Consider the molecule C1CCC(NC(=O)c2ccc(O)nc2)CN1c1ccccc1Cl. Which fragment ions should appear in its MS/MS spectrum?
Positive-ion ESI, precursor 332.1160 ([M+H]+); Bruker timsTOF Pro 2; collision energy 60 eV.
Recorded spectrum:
{pic 84.0814 intensité 15 / pic 94.0293 intensité 49 / pic 111.0001 intensité 44 / pic 118.0652 intensité 14 / pic 122.0243 intensité 100 / pic 130.0659 intensité 26 / pic 138.0111 intensité 78 / pic 140.0269 intensité 29 / pic 144.0815 intensité 16 / pic 152.0267 intensité 30 / pic 166.0424 intensité 23 / pic 194.0742 intensité 25}
CCS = 177.5
